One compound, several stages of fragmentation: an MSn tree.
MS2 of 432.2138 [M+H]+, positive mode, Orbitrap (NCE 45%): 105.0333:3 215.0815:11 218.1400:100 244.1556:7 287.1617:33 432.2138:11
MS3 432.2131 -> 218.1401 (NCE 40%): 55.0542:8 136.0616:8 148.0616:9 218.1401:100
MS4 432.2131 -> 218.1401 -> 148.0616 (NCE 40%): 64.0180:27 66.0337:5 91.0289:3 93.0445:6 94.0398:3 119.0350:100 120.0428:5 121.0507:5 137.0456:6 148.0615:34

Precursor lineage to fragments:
C23H26N7O2+ -(C12H10N2O2)-> C11H16N5+ -(C5H10)-> C6H6N5+
Determine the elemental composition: C23H25N7O2
Structure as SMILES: O=C(NCCn1ncc2c(N3CCCCCC3)ncnc21)c1cc(-c2ccccc2)on1
